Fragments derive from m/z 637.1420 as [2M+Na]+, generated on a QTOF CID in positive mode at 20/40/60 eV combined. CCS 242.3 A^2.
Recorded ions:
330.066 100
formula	C14H11F2N3O3
